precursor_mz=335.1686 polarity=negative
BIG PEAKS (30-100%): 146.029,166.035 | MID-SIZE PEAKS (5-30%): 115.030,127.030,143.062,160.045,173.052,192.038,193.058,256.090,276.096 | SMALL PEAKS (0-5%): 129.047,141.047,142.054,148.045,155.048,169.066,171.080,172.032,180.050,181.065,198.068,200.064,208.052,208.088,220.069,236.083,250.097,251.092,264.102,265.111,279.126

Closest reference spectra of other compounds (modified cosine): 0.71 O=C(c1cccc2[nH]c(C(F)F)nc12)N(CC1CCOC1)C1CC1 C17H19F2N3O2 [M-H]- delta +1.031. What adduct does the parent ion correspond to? [M-H]-. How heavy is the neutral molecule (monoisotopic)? 336.1762. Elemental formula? C17H22F2N4O. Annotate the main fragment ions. 166.035 C8H4F2N2-; 146.029 C8H3FN2-; 115.030 C7H3N2-. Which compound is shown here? ({1-[2-(difluoromethyl)-1H-1,3-benzodiazole-4-carbonyl]piperidin-2-yl}methyl)dimethylamine. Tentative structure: CN(C)CC1CCCCN1C(=O)c1cccc2[nH]c(C(F)F)nc12. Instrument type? Bruker timsTOF Pro 2. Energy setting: 60 eV. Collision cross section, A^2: 177.2.
